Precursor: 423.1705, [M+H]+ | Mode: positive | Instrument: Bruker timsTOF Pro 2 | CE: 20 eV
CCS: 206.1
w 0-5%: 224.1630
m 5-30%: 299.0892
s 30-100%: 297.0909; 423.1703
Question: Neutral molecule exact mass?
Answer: 422.1624
Question: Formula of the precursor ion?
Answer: C19H27N4O5S+
Question: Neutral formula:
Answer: C19H26N4O5S
Question: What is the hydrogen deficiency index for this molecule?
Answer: 9
Question: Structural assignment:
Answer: o1nc(CN2CCN(S(=O)(=O)c3ccc4c(c3)OCCO4)CC2)nc1C(C)(C)C
